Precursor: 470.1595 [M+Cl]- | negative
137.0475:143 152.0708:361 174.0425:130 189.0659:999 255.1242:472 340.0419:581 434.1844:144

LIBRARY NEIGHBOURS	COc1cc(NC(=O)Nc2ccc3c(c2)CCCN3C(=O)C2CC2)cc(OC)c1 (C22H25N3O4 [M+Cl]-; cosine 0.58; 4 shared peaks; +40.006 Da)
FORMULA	C23H25N5O4
FRAGMENTS	434.1844 C23H24N5O4-; 255.1242 C14H15N4O-
NEUTRAL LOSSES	ClH (hydrogen chloride) to 434.1844
NAME	3-(3,5-DIMETHOXYPHENYL)-1-{3-[6-(MORPHOLIN-4-YL)PYRIDAZIN-3-YL]PHENYL}UREA
SMILES	COc1cc(NC(=O)Nc2cccc(-c3ccc(N4CCOCC4)nn3)c2)cc(OC)c1
INSTRUMENT	Orbitrap ID-X
COLLISION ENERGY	stepped or merged NCE 20/30/60
